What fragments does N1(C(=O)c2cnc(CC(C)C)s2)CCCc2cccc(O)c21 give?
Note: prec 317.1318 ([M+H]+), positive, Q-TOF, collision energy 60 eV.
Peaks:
LOW: 65.039	77.039	98.006	104.050	112.022	120.044	140.053	141.060	176.071 | MID: 92.050	103.055	130.065	131.049	133.053	134.061	142.069	148.040	148.076 | HIGH: 99.014
CCS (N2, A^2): 174.6
